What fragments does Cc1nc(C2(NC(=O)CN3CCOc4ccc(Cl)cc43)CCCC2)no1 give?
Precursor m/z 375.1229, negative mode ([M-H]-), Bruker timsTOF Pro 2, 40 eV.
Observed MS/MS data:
DOMINANT (above 30% of base peak): m/z 83.0254 [C3H3N2O-],148.0886 [C8H10N3-]
INTERMEDIATE (5-30%): m/z 154.0045 [C7H5ClNO-],168.0224 [C8H7ClNO-],208.0176 [C10H7ClNO2-]
MINOR (below 5%): m/z 142.0069 [C6H5ClNO-],152.0294,157.0175,170.0390 [C8H9ClNO-],182.0037,240.0550
CCS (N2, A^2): 187.9
